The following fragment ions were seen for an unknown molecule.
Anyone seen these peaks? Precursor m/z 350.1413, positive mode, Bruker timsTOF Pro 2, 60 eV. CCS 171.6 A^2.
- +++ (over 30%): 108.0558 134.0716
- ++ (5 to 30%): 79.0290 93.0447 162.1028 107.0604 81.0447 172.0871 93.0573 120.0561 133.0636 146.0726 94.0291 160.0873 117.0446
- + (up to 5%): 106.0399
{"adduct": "[M+H]+", "precursor_ion": "C16H18F2N5O2+", "fragments": "172.0871 C10H10N3+, 162.1028 C9H12N3+, 134.0716 C7H8N3+, 108.0558 C5H6N3+, 107.0604 C6H7N2+, 93.0447 C5H5N2+, 81.0447 C4H5N2+, 79.0290 C4H3N2+", "formula": "C16H17F2N5O2", "smiles": "O=C(Nc1ncccc1OC(F)F)C1CCN(c2cnccn2)CC1", "name": "N-[3-(difluoromethoxy)pyridin-2-yl]-1-(pyrazin-2-yl)piperidine-4-carboxamide"}
